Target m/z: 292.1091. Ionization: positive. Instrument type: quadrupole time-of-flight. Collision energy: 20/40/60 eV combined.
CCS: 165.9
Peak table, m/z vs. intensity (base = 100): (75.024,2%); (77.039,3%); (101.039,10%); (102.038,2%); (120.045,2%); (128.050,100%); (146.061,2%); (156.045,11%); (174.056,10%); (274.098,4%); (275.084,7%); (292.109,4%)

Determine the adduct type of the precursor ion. [M+H]+. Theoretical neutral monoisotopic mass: 291.1008. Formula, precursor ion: C17H14N3O2+. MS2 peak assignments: 275.084 C17H11N2O2+; 274.098 C17H12N3O+; 156.045 C10H6NO+; 128.050 C9H6N+. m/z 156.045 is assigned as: C10H6NO+. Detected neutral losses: H3N (ammonia) to 275.084, H2O (water) to 274.098. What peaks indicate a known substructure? 77.039 = phenyl. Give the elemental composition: C17H13N3O2. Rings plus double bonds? 13. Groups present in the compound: amide; benzene ring; pyridine. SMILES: c1cccc2c(C(=O)Nc3cccc(C(N)=O)c3)nccc12. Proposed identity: N-(3-carbamoylphenyl)isoquinoline-1-carboxamide.
